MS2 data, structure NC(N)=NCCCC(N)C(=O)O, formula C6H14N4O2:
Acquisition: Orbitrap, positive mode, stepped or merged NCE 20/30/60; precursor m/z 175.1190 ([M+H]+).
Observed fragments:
big peaks: 175.119 [C6H15N4O2+], 70.065 [C4H8N+], 60.055 [CH6N3+]
mid-size peaks: 158.092 [C6H12N3O2+], 130.097 [C5H12N3O+], 116.070 [C5H10NO2+]
small peaks: 112.087 [C5H10N3+], 72.081 [C4H10N+], 71.049 [C4H7O+], 43.029 [CH3N2+]
